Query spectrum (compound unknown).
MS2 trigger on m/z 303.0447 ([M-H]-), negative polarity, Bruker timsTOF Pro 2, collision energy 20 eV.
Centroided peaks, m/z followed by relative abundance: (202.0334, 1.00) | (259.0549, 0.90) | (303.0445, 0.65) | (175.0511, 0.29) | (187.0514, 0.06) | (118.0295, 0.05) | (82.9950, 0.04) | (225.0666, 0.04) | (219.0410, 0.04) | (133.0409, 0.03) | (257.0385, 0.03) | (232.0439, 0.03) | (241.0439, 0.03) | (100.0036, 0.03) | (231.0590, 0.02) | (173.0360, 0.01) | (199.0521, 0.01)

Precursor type [M-H]-; M(neutral) = 303.0447 + 1.0073 = 304.0520 Da.
Formula: C14H12N2O4S, +0.7 ppm, RDBE 10 (one of 70 candidates at 10 ppm).
Fragments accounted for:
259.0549 C13H11N2O2S-, loss of carbon dioxide (CO2)
202.0334 C11H8NOS-, loss of C3H3NO3
187.0514 C10H7N2O2-, loss of C4H4O2S
175.0511 C9H7N2O2-, loss of C5H4O2S
118.0295 C7H4NO-, loss of C7H7NO3S
Each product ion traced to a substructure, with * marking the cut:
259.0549 *CNC(=O)c1ccc(NC(=O)c2cccs2)cc1
202.0334 *c1ccc(NC(=O)c2cccs2)cc1
Conclusion: 2-{[4-(thiophene-2-amido)phenyl]formamido}acetic acid, C14H12N2O4S, c1ccc(C(=O)Nc2ccc(C(=O)NCC(=O)O)cc2)s1.
